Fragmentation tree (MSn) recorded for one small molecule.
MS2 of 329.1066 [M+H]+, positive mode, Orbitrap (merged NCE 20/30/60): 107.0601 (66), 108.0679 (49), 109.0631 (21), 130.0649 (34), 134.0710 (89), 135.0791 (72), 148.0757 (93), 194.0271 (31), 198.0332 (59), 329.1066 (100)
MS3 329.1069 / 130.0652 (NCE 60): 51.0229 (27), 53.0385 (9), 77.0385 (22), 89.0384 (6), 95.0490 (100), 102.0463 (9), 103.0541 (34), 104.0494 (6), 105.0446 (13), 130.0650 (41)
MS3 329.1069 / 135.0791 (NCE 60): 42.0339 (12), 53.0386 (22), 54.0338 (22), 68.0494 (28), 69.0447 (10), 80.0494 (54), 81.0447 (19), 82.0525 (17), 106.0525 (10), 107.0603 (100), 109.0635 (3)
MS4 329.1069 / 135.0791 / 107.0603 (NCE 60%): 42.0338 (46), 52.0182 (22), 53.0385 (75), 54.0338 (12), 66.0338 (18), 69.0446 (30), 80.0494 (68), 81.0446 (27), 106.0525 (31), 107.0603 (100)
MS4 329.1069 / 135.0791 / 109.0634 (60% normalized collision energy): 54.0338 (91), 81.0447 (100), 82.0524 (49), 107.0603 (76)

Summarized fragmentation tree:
C16H17N4O2S+, minus C7H9N3O2S gives C9H8N+
C16H17N4O2S+, minus C9H8NO2S gives C7H9N3+, minus CH2N gives C6H7N2+
C16H17N4O2S+, minus C9H8NO2S gives C7H9N3+, minus C2H2 gives C5H7N3+
Formula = C16H16N4O2S
Smiles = Cn1ccc2cccc(S(=O)(=O)Nc3cnc(C4CC4)nc3)c21
